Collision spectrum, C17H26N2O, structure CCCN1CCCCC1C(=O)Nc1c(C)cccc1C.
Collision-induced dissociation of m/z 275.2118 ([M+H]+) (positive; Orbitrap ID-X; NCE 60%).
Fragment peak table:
mid [5-30%]: m/z 98.096 [C6H12N+]; 56.049 [C3H6N+]
high [>30%]: m/z 126.128 [C8H16N+]; 84.081 [C5H10N+]
